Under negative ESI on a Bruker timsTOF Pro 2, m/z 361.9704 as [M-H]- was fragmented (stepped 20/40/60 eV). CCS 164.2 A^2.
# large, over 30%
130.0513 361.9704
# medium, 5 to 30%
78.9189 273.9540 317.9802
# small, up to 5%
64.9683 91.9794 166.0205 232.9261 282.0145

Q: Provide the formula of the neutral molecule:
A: C12H14BrNO5S
Q: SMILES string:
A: c1(Br)ccccc1CS(=O)(=O)N1CCOC(C(=O)O)C1
